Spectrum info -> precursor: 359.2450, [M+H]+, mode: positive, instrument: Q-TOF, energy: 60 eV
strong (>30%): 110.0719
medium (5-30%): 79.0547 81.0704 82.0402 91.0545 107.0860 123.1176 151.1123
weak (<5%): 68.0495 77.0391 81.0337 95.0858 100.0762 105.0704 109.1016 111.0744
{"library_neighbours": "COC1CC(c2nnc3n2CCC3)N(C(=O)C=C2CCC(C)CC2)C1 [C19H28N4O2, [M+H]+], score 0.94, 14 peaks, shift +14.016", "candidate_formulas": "C15H33F3N4S (-0.2 ppm), C20H30N4O2 (+2.4 ppm), C15H28F2N8 (-7.7 ppm); 24 CHNOPSFCl formulas within 10 ppm", "formula": "C20H30N4O2", "fragments": "151.1123 C10H15O+, 123.1176 C9H15+, 110.0719 C5H8N3+, 107.0860 C8H11+, 81.0704 C6H9+", "groups": "amide; methoxy; pyrrolidine", "smiles": "COC1CC(c2nnc3n2CCC3)N(C(=O)C=C2CCC(C)(C)CC2)C1"}
